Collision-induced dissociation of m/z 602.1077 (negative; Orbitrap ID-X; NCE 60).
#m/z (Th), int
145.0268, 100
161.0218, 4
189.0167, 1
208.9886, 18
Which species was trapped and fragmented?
[M-H]-
Calculate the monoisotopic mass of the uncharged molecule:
603.1150
The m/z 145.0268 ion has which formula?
C7H4F3-
Molecular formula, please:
C27H23F6NO6S
IHD?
14
What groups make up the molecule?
carboxylic acid; aniline nitrogen; sulfonamide; benzene ring; trifluoromethyl; aryl fluoride
Chemical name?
Cintirorgon
Suggested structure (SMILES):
c12ccc(-c3cc(F)cc(OC(F)F)c3)cc1N(S(=O)(=O)c1cccc(C(F)(F)F)c1)CC(CC(C)(C)C(=O)O)O2
